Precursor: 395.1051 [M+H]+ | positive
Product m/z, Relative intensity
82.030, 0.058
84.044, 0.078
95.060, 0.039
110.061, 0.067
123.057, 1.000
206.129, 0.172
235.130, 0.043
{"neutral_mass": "394.0963", "formula": "C18H20Cl2N4O2", "precursor_ion": "C18H21Cl2N4O2+", "fragments": "206.129 C11H16N3O+, 110.061 C6H8NO+, 95.060 C5H7N2+, 84.044 C4H6NO+, 82.030 C4H4NO+", "smiles": "Cc1nn(C)cc1C(=O)N1CCCCC1C(=O)Nc1ccc(Cl)cc1Cl", "instrument": "Bruker timsTOF Pro 2", "collision_energy": "20/40/60 eV combined", "ccs": "271.6"}
